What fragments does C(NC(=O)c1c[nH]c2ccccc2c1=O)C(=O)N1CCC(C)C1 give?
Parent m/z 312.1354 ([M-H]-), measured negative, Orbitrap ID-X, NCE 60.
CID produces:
41.9981 22 <CNO-> | 128.0500 80 <C9H6N-> | 143.0371 18 <C9H5NO-> | 144.0449 100 <C9H6NO-> | 153.0452 9 <C10H5N2-> | 157.0527 4 | 159.0320 3 | 169.0401 30 <C10H5N2O-> | 172.0397 8 <C10H6NO2-> | 182.0477 5 <C11H6N2O-> | 183.0557 19 <C11H7N2O-> | 184.0150 2 | 199.0506 5 <C11H7N2O2->
